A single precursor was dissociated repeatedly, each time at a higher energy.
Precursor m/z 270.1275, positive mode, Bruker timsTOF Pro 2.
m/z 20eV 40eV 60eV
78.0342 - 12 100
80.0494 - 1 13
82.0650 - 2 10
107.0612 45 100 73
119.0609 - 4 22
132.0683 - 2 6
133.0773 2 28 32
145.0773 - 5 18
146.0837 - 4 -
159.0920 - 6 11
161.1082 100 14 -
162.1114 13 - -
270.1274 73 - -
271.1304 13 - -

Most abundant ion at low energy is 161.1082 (C10H13N2+); at high energy it is 78.0342 (C5H4N+).
1. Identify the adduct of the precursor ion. [M+H]+
2. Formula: C12H19N3O2S
3. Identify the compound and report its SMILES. CN(C1CCN(c2ccccn2)CC1)S(C)(=O)=O
